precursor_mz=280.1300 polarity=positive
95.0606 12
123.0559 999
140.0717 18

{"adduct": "[M+H]+", "formula": "C13H17N3O4", "fragments": "123.0559 C6H7N2O+", "rdbe": "7", "smiles": "Cc1n[nH]c(C(=O)N2CC3COCC3(C(=O)O)C2)c1C", "instrument": "Bruker timsTOF Pro 2", "collision_energy": "40 eV", "ccs": "163.1"}
